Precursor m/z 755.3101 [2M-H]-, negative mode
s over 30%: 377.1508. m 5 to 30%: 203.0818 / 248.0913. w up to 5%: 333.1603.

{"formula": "C22H22N2O4", "fragments": "377.1508 C22H21N2O4-; 333.1603 C21H21N2O2-; 248.0913 C13H14NO4-; 203.0818 C11H11N2O2-", "name": "2-[2-(3,4-dihydro-2H-1-benzopyran-4-yl)acetamido]-3-(1H-indol-3-yl)propanoic acid", "smiles": "O=C(CC1CCOc2ccccc21)NC(Cc1c[nH]c2ccccc12)C(=O)O", "instrument": "Bruker timsTOF Pro 2", "collision_energy": "20/40/60 eV combined", "ccs": "262.5"}
